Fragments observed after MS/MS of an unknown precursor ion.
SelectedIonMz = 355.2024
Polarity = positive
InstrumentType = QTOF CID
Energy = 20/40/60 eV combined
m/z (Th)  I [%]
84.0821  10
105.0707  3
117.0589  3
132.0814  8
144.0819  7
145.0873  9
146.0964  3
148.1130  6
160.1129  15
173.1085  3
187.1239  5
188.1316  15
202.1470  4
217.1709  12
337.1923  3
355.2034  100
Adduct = [M+H]+
Neutral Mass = 354.1943
Formula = C21H26N2O3
Rdbe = 10
Smiles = Cc1cccc(N2CCN(CCOc3ccccc3C(=O)O)CC2)c1C
